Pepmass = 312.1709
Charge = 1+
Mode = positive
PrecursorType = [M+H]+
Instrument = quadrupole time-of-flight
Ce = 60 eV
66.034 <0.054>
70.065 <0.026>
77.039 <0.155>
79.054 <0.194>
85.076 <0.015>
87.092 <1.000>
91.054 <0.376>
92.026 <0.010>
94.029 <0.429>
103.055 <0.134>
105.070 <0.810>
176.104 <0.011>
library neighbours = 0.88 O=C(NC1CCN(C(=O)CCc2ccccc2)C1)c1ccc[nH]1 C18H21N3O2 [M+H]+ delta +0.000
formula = C18H21N3O2
precursor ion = C18H22N3O2+
fragments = 105.070 C8H9+; 94.029 C5H4NO+; 87.092 C4H11N2+
groups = amide; benzene ring; piperazine
smiles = O=C(CCc1ccccc1)N1CCN(C(=O)c2ccc[nH]2)CC1
name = 3-phenyl-1-[4-(1H-pyrrole-2-carbonyl)piperazin-1-yl]propan-1-one
